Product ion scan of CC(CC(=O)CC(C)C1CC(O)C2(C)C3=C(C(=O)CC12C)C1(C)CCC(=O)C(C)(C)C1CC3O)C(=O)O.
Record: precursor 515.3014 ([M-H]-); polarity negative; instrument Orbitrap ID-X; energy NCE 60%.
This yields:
79.0548:8 (C6H7-); 85.0654:9 (C5H9O-); 97.0655:7 (C6H9O-); 149.0603:20 (C9H9O2-); 149.0966:11 (C10H13O-); 151.1123:13 (C10H15O-); 233.1537:6 (C15H21O2-); 285.1483:100 (C18H21O3-); 285.1840:9 (C19H25O2-); 299.1639:52 (C19H23O3-); 300.1717:7 (C19H24O3-); 301.1797:16 (C19H25O3-)
